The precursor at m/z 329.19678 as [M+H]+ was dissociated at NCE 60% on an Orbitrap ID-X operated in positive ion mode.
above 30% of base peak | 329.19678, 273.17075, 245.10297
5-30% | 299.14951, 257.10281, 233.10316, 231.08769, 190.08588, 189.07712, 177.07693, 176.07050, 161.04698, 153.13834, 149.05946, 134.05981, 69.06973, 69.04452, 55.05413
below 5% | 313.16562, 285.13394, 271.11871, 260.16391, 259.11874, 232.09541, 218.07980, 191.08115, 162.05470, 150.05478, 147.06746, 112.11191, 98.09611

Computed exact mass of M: 328.1899
Which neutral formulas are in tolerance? C18H32OS2 (+0.1 ppm), C14H29FO7 (-0.7 ppm), C18H24N4O2 (-1.3 ppm), C13H24F4N4O (+2.7 ppm); 17 CHNOPSFCl formulas within 5 ppm
Elemental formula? C18H24N4O2
Identify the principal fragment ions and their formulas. 273.17075 C15H21N4O+; 245.10297 C12H13N4O2+; 231.08769 C11H11N4O2+; 189.07712 C9H9N4O+; 55.05413 C4H7+
Which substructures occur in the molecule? benzene ring, piperidine
Write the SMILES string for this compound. CC1CCN(c2nnc(-c3ccc4c(c3)OCCO4)n2C)CC1C
